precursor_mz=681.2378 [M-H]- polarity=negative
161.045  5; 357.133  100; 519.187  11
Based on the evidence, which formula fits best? C32H42O16. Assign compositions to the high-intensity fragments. 519.187 C26H31O11-; 357.133 C20H21O6-; 161.045 C6H9O5-. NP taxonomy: Shikimates and Phenylpropanoids / Lignans. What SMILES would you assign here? COc1cc(C2OCC3C(c4ccc(OC5OC(CO)C(O)C(O)C5O)c(OC)c4)OCC23)ccc1OC1OC(CO)C(O)C(O)C1O. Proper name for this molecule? Pinoresinol diglucoside. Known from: Eucommia ulmoides, Sedum sarmentosum, Eleutherococcus senticosus. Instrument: Orbitrap ID-X. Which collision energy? 20% (normalized).
